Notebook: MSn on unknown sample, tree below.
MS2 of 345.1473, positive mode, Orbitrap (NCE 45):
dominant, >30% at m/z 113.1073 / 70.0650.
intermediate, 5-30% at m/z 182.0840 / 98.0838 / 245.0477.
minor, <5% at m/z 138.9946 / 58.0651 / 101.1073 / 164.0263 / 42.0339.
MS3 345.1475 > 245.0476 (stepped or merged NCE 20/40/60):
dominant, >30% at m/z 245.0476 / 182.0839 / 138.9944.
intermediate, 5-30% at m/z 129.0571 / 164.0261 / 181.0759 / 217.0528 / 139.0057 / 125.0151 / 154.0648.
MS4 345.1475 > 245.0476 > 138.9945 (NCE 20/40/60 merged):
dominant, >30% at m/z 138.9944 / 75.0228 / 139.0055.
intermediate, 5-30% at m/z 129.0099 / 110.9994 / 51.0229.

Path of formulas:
C18H22ClN4O+ -(C5H12N2)-> C13H10ClN2O+
How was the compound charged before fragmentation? [M+H]+. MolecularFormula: C18H21ClN4O. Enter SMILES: N1(C)CCN(CC(C#N)Cc2cc(-c3ccccc3Cl)on2)CC1.
